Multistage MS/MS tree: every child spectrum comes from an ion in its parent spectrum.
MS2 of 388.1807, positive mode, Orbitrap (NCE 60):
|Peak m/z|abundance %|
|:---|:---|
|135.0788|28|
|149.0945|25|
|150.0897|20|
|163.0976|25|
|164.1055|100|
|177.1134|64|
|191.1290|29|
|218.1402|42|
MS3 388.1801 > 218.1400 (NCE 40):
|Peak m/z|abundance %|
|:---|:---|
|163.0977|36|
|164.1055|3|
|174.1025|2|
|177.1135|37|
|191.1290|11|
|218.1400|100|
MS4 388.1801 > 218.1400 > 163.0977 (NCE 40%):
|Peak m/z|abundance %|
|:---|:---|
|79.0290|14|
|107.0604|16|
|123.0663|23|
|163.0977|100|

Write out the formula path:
C19H26N5O2S+ -(C8H10O2S)-> C11H16N5+ -(C3H5N)-> C8H11N4+
Adduct: [M+H]+
Formula: C19H25N5O2S
Smiles: C1=C(N2CCN(S(=O)(=O)c3ccc(C)c(C)c3)CC2)N=CN2CC(C)N=C12
Name: 1-(3,4-DIMETHYLBENZENESULFONYL)-4-{2-METHYL-2H,3H-IMIDAZO[1,2-C]PYRIMIDIN-7-YL}PIPERAZINE
